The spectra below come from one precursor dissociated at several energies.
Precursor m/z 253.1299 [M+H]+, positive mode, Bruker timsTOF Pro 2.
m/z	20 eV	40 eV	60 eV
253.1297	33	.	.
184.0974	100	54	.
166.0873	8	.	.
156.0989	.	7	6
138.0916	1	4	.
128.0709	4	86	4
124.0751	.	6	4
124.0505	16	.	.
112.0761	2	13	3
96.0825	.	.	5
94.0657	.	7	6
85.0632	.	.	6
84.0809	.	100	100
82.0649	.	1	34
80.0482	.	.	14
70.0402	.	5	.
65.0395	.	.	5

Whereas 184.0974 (C9H14NO3+) is the most intense fragment under gentle conditions, 84.0809 (C5H10N+) prevails under harsh ones.
FRAGMENTS	184.0974 C9H14NO3+; 128.0709 C6H10NO2+; 124.0505 C5H6N3O+; 112.0761 C6H10NO+; 84.0809 C5H10N+; 82.0649 C5H8N+
FORMULA	C11H16N4O3
SMILES	O=C(O)C1CCCN(C(=O)CCn2cncn2)C1
